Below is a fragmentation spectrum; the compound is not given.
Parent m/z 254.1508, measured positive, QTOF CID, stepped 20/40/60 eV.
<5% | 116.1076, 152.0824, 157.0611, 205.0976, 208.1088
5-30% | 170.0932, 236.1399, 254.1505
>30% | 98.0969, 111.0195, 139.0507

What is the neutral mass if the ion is [M+H]+? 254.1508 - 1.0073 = 253.1435 Da.
Note: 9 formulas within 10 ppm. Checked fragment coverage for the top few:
C9H20FN3O4 -1.0 ppm, 24%
C12H19N3O3 +3.5 ppm, 99%
C7H20ClN7O +6.9 ppm, 92%
Taking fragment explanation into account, C12H19N3O3 ranks highest (+3.5 ppm; RDBE 5).
Fragment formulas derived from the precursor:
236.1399 C12H18N3O2+, loss of water (H2O)
170.0932 C7H12N3O2+, loss of C5H8O
139.0507 C6H7N2O2+, loss of C6H13NO
111.0195 C4H3N2O2+, loss of C8H17NO
98.0969 C6H12N+, loss of C6H8N2O3
Product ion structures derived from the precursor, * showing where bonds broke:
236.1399 *C1CCCC1N(C)C(=O)c1cc(OCC)[nH]n1
170.0932 *N(C)C(=O)c1cc(OCC)[nH]n1
139.0507 *C(=O)c1cc(OCC)[nH]n1
111.0195 *Oc1cc(C(*)=O)n[nH]1
Compound: CCOc1cc(C(=O)N(C)C2CCCC2O)n[nH]1; Formula: C12H19N3O3
